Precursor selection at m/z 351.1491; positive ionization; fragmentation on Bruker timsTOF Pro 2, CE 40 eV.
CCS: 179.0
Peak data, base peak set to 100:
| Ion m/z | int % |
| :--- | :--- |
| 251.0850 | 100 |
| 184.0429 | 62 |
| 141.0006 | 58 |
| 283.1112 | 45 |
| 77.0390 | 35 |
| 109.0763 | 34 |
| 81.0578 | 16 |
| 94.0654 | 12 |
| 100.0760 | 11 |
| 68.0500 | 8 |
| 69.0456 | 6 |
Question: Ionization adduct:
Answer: [M+H]+
Question: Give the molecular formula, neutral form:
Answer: C16H22N4O3S
Question: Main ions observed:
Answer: 283.1112 C13H19N2O3S+; 251.0850 C12H15N2O2S+; 184.0429 C8H10NO2S+; 141.0006 C6H5O2S+; 109.0763 C6H9N2+; 94.0654 C6H8N+; 81.0578 C5H7N+; 77.0390 C6H5+
Question: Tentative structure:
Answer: COC1CC(c2ncc[nH]2)N(CCNS(=O)(=O)c2ccccc2)C1
